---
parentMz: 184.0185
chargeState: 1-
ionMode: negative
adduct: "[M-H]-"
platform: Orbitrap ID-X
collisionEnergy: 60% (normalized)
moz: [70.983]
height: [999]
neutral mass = 185.0259
precursor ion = C6H6N3O2S-
formula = C6H7N3O2S
rdbe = 5
smiles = O=C(O)C1CSc2cnnn2C1
